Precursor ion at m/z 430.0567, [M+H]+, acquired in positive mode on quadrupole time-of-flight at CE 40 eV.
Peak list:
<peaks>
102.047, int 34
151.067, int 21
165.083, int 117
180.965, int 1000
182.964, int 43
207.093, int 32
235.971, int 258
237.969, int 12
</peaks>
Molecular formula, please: C20H17BrFN3O2
Please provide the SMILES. CN1C(=O)CCN(Cc2ncc(-c3ccccc3Br)o2)c2ccc(F)cc21
